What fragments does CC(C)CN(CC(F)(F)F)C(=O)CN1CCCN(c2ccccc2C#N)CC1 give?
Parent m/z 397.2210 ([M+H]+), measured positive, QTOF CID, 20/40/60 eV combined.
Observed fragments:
70.065   2 [C4H8N+]; 82.066   5 [C5H8N+]; 84.081   5 [C5H10N+]; 112.037   2 [C3H5F3N+]; 129.045   8 [C8H5N2+]; 131.061   4 [C8H7N2+]; 145.077   5 [C9H9N2+]; 154.065   5 [C11H8N+]
157.076   3 [C10H9N2+]; 159.092   5 [C10H11N2+]; 168.100   4 [C7H13F3N+]; 169.077   4 [C8H10FN2O+]; 171.092   13 [C11H11N2+]; 183.092   3 [C12H11N2+]; 186.104   5; 199.111   3
214.134   55 [C13H16N3+]; 397.222   100 [C20H28F3N4O+]
